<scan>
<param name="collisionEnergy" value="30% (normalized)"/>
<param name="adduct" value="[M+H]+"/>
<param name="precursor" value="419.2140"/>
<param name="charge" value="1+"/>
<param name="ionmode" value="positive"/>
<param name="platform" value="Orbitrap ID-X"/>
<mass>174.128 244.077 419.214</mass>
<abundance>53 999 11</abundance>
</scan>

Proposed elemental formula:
C26H27FN2O2
Which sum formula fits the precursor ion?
C26H28FN2O2+
Based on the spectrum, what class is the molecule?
Benzene and substituted derivatives / Diphenylethers
Notes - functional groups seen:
amide; tertiary amine; benzene ring; pyrrolidine; aryl fluoride
Annotated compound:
Aticaprant
Which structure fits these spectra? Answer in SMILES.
Cc1cc(C)cc(C2CCCN2Cc2ccc(Oc3ccc(C(N)=O)cc3F)cc2)c1
